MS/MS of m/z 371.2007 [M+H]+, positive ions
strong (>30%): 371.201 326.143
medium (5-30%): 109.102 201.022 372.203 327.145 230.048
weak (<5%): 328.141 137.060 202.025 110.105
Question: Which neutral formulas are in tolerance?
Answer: C18H30N2O4S (+2.1 ppm), C13H28F2N6O2S (-7.6 ppm), C14H32FN4O2PS (-9.0 ppm); 61 CHNOPSFCl formulas within 10 ppm
Question: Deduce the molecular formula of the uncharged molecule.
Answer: C18H30N2O4S
Question: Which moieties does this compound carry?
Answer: methoxy, tertiary amine, sulfonamide, benzene ring
Question: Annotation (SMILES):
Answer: COc1ccc(S(=O)(=O)NCC2(N(C)C)CCCC(C)C2)cc1OC
Question: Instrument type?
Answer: Bruker timsTOF Pro 2
Question: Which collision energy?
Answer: 20 eV
Question: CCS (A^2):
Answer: 192.8
